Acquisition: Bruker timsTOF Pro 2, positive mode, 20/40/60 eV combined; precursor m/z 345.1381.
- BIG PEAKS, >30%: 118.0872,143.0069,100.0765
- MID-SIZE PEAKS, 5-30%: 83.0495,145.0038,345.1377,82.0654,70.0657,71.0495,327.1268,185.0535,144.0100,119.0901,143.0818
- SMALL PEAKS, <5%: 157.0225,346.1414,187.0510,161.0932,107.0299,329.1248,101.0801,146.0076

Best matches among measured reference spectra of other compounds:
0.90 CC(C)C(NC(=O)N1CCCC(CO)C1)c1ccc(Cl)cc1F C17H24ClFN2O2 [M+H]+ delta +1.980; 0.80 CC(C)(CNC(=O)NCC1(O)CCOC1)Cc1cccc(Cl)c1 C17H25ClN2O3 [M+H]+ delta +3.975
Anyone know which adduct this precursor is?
[M+H]+
Possible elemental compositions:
C16H22ClFN2O3 (+1.5 ppm), C12H24O11 (-3.0 ppm), C16H22ClF5 (-6.4 ppm), C13H22F2O8 (+7.4 ppm); 69 CHNOPSFCl formulas within 10 ppm
Molecular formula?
C16H22ClFN2O3
Key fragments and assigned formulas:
143.0069 C7H5ClF+; 118.0872 C5H12NO2+; 100.0765 C5H10NO+
Please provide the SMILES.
CC(C)C(NC(=O)NCC1(O)CCOC1)c1ccc(Cl)cc1F
